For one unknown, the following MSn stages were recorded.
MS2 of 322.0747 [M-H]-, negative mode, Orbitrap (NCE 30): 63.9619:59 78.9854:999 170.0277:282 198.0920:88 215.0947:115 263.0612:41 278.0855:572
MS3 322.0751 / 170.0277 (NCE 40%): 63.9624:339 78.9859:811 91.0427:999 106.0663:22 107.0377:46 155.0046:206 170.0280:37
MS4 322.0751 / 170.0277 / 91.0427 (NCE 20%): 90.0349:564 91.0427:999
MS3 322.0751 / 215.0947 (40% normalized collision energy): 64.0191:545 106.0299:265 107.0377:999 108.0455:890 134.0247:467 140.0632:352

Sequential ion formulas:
C15H16NO5S-, minus C8H8O3 gives C7H8NO2S-, minus CH3O2S gives C6H5N-
C15H16NO5S-, minus C2H3O3S gives C13H13NO2-
- Formula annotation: C15H17NO5S
- Which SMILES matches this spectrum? CS(=O)(=O)c1cc(NC(=O)CC2C=CCC2)cc(C(=O)O)c1
